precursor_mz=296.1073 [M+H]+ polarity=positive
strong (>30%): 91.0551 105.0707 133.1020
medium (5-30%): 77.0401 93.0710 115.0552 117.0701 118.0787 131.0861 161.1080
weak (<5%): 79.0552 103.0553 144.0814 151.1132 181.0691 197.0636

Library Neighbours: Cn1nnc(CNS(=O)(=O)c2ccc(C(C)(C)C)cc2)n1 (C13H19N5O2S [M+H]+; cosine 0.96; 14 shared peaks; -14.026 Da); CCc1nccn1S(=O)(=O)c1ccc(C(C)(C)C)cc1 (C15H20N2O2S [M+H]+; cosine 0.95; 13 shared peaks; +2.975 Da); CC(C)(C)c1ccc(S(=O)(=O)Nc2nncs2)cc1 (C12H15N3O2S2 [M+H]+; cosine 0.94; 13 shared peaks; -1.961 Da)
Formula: C13H17N3O3S
Fragments: 133.1020 C10H13+, 131.0861 C10H11+, 118.0787 C9H10+, 117.0701 C9H9+, 115.0552 C9H7+
Smiles: Cc1nonc1NS(=O)(=O)c1ccc(C(C)(C)C)cc1
Instrument: Bruker timsTOF Pro 2
Collision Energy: 40 eV
